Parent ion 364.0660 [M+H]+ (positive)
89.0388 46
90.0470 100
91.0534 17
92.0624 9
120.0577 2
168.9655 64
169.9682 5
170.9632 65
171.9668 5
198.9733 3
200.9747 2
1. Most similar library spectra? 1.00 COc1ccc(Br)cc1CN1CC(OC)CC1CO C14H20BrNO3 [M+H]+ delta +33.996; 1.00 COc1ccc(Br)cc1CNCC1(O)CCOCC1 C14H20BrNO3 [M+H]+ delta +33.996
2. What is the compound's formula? C16H18BrN3O2
3. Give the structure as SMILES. COc1ccc(Br)cc1CN(C)C(=O)c1cc(C2CC2)[nH]n1
4. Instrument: Bruker timsTOF Pro 2
5. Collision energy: 60 eV
6. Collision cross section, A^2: 177.3
